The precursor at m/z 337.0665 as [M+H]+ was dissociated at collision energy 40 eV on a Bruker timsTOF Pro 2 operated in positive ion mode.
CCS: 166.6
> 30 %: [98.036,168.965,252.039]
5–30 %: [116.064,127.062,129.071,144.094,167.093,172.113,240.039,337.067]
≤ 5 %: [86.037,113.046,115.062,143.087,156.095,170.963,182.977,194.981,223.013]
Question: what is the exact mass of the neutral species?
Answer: 336.0586
Question: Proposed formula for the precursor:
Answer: C14H18BrN4O+
Question: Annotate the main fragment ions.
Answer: 252.039 C12H15BrN+, 240.039 C11H15BrN+, 168.965 C7H6Br+, 144.094 C11H12+, 129.071 C10H9+, 127.062 C4H7N4O+, 116.064 C9H8+, 98.036 C3H4N3O+
Question: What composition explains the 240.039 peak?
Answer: C11H15BrN+
Question: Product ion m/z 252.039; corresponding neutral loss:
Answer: C2H3N3O
Question: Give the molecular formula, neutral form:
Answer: C14H17BrN4O
Question: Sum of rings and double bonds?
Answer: 8
Question: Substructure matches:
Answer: tertiary amine; benzene ring; pyrrolidine; aryl bromide
Question: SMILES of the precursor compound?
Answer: [nH]1[nH]c(CN2CCCC2Cc2ccc(Br)cc2)nc1=O
Question: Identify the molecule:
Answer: 5-({2-[(4-bromophenyl)methyl]pyrrolidin-1-yl}methyl)-2,3-dihydro-1H-1,2,4-triazol-3-one
